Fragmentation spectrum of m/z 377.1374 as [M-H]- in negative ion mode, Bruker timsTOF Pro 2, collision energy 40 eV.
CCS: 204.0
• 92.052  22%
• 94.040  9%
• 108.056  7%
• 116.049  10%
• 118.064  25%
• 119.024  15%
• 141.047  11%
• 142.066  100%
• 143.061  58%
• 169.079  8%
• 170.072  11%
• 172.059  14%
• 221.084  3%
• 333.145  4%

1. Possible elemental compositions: C19H23F5S (+1.6 ppm), C19H18N6O3 (+1.7 ppm), C14H28ClFO8 (-2.6 ppm), C16H22N6O3S (-7.2 ppm); 120 CHNOPSFCl formulas within 10 ppm
2. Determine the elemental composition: C19H18N6O3
3. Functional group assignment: carboxylic acid; amide; benzene ring; piperazine; pyrazole; pyrimidine
4. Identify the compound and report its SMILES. O=C(O)c1cc(C(=O)N2CCN(c3ncccn3)CC2)n(-c2ccccc2)n1
5. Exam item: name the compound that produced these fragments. 1-phenyl-5-[4-(pyrimidin-2-yl)piperazine-1-carbonyl]-1H-pyrazole-3-carboxylic acid
